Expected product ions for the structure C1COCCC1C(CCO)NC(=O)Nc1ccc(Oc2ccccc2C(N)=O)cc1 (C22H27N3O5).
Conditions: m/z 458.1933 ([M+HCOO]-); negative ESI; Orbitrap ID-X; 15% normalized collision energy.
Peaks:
139.0758 [6.5] "C8H11O2-"
184.0972 [100.0] "C9H14NO3-"
227.0819 [46.5] "C13H11N2O2-"
412.1876 [70.4] "C22H26N3O5-"
